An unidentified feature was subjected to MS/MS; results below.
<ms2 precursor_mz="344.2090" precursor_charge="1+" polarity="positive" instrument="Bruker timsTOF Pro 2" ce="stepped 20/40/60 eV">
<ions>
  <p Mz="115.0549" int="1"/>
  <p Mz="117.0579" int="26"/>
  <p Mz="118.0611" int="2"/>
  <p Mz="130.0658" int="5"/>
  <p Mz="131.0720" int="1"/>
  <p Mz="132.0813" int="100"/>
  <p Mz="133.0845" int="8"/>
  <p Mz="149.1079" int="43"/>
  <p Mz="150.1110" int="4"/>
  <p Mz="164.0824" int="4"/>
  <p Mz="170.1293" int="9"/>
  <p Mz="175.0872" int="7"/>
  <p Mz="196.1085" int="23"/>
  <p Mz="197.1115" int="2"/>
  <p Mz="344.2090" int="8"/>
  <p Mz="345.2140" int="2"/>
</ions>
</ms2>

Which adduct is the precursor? [M+H]+
Elemental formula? C18H25N5O2
Write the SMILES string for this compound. COCCn1nc(C)c(NC(=O)NC2CCCc3cccnc32)c1C
